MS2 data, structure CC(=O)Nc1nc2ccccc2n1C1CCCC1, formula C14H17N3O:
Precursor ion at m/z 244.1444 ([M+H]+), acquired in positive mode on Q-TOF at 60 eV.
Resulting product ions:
ions = [(134.072, 100, "C7H8N3+"), (92.050, 50), (107.061, 14), (65.039, 7), (80.050, 6), (133.064, 4), (117.045, 4, "C7H5N2+"), (118.052, 3, "C7H6N2+")]
CCS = 155.6
